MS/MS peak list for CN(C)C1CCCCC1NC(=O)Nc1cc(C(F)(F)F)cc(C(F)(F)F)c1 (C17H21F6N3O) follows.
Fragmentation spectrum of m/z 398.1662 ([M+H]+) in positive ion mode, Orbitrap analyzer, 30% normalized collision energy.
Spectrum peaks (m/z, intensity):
81.0697 (40)[C6H9+] 98.0962 (166)[C6H12N+] 126.1276 (167)[C8H16N+] 143.1542 (1000)[C8H19N2+] 159.0422 (45) 273.0463 (34) 353.1090 (79)[C15H15F6N2O+] 398.1671 (108)[C17H22F6N3O+]
